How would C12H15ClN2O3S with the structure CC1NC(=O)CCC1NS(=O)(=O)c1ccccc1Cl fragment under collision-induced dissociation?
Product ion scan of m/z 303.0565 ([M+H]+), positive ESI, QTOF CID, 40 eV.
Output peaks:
70.066 7 C4H8N+
74.015 2 C6H2+
75.025 4
82.066 2 C5H8N+
83.037 3 C4H5NO+
83.076 2
84.081 25 C5H10N+
93.033 3 C6H5O+
96.045 3 C5H6NO+
110.061 3 C6H8NO+
111.000 100 C6H4Cl+
111.068 2 C6H9NO+
111.092 2 C6H11N2+
112.076 38 C6H10NO+
139.006 20
174.961 26 C6H4ClO2S+
